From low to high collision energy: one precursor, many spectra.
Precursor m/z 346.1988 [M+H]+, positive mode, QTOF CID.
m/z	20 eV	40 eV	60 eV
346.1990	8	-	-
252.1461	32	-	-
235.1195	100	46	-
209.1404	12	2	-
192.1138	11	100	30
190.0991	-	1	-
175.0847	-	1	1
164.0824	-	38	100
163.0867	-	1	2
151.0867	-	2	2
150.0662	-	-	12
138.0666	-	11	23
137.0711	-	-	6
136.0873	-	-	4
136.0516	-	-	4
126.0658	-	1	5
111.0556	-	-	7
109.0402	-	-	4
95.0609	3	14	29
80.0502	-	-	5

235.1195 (C11H15N4O2+) rules the low-energy spectrum, and 164.0824 (C8H10N3O+) rules the high-energy one.
Proposed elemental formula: C16H23N7O2
What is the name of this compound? 3-[(3-methyl-1H-pyrazol-4-yl)methyl]-1-[1-(4-methyl-3-oxo-3,4-dihydropyrazin-2-yl)piperidin-3-yl]urea
Candidate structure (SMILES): Cc1n[nH]cc1CNC(=O)NC1CCCN(c2nccn(C)c2=O)C1
